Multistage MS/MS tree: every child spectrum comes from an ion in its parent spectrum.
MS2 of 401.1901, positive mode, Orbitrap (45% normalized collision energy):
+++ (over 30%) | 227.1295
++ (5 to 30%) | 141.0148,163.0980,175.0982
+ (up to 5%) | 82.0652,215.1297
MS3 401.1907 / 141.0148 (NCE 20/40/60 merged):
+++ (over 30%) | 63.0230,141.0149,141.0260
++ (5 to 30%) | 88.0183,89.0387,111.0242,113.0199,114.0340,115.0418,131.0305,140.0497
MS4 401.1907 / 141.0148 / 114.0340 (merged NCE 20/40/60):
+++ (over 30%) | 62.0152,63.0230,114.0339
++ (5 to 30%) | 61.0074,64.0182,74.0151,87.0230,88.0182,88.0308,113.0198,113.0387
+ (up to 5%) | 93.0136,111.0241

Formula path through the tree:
C20H23F2N6O+, minus C13H20N6 gives C7H3F2O+
1. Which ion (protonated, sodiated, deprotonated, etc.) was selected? [M+H]+
2. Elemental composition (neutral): C20H22F2N6O
3. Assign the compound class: Benzenoids > Benzene and substituted derivatives > Benzoic acids and derivatives
4. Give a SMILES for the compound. CCc1c[nH]c2ncnc(N3CCC(N)(CNC(=O)c4ccc(F)cc4F)C3)c12
